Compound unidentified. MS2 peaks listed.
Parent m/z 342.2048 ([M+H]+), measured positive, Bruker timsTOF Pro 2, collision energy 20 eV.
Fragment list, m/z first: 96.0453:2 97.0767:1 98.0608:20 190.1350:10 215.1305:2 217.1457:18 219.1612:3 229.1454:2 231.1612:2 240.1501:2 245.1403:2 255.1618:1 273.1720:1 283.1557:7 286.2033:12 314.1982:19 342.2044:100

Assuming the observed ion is [M+H]+, M is 342.2048 - 1.0073 = 341.1975 Da.
At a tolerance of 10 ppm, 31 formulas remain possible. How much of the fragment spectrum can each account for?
C14H24FN7O2 -0.1 ppm, 97%
C15H28N5O2P -1.6 ppm, 94%
C17H23N7O +3.3 ppm, 100%
C16H27N3O5 +7.2 ppm, 97%
The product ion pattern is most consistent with C17H23N7O (mass error +3.3 ppm, RDBE 10).
Consistent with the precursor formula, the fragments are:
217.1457 C12H17N4+, loss of C5H7N3O
190.1350 C11H16N3+, loss of C6H8N4O
Interpreted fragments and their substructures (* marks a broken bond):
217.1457 *N1CC(c2nc(C3CC3)n[nH]2)C(C2CC2)C1
Taken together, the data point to Cc1c(C(=O)N2CC(c3nc(C4CC4)n[nH]3)C(C3CC3)C2)nnn1C (C17H23N7O).
